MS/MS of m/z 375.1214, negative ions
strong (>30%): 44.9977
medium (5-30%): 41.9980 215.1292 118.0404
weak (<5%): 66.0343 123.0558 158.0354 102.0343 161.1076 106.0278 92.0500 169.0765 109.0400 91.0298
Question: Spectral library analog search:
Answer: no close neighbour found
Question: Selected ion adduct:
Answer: [M+HCOO]-
Question: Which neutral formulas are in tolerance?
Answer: C13H25F2O3PS (+0.6 ppm), C15H23FN2OS2 (-1.2 ppm), C15H15FN6O2 (-2.6 ppm); 33 CHNOPSFCl formulas within 5 ppm
Question: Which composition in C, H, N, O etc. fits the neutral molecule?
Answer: C15H15FN6O2
Question: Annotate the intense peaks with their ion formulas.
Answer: 158.0354 C8H4N3O-; 123.0558 C6H7N2O-; 118.0404 C6H4N3-; 66.0343 C4H4N-; 41.9980 CNO-
Question: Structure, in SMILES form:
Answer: Cc1noc(C2CC(F)CN2C(=O)Cn2nnc3ccccc32)n1
Question: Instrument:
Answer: Orbitrap ID-X
Question: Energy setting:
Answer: NCE 60%
